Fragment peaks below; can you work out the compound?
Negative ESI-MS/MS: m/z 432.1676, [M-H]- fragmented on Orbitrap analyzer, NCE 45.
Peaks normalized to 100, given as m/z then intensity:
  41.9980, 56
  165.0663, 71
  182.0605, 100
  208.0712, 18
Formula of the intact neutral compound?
C23H23N5O4
Structure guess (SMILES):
c12c(C(=O)NCC3CCCC34NC(=O)NC4=O)cc(-c3ccc(C)cc3)nc1onc2C
